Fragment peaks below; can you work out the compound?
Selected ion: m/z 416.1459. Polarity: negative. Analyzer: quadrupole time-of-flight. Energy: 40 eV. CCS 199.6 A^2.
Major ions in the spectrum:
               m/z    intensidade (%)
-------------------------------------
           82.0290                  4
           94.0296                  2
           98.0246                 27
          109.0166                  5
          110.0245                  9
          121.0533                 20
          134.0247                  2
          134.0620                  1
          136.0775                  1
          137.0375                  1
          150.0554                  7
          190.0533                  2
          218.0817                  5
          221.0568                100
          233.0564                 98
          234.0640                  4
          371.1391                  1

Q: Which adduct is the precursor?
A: [M+HCOO]-
Q: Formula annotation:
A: C19H21N3O5
Q: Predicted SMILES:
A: COc1ccc(C)cc1N1CC(C(=O)NCc2ccc(C(N)=O)o2)CC1=O
